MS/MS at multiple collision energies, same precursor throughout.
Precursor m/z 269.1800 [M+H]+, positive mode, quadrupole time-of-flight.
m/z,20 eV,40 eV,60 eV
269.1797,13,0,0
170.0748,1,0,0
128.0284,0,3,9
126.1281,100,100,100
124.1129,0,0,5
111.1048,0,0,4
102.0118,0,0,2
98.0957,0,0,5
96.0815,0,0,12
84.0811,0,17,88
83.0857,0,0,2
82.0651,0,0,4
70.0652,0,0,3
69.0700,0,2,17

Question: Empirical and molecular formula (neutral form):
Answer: C13H24N4S
Question: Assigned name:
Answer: 4-methyl-1-(2-{[4-(propan-2-yl)-4H-1,2,4-triazol-3-yl]sulfanyl}ethyl)piperidine
Question: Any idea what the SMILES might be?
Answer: CC1CCN(CCSc2nncn2C(C)C)CC1
